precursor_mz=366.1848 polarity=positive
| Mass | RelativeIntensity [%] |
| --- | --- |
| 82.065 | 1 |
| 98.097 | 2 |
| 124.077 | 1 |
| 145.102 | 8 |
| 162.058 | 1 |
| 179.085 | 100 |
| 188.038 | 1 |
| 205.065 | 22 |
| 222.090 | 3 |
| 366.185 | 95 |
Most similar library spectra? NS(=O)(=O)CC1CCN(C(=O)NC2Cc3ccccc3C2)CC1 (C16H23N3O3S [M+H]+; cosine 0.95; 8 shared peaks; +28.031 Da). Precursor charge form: [M+H]+. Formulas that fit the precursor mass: C18H27N3O3S (+0.6 ppm), C23H24FNO2 (-4.3 ppm), C17H32ClNO3S (-4.4 ppm), C14H26F2N5O2P (-4.6 ppm), C15H31N3O3S2 (-8.7 ppm); 52 CHNOPSFCl formulas within 10 ppm. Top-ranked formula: C18H27N3O3S. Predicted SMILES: NS(=O)(=O)CC1CCN(C(=O)NCC2CCCc3ccccc32)CC1. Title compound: 4-(sulfamoylmethyl)-N-[(1,2,3,4-tetrahydronaphthalen-1-yl)methyl]piperidine-1-carboxamide. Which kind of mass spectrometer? Bruker timsTOF Pro 2. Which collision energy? 20 eV. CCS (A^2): 181.9.
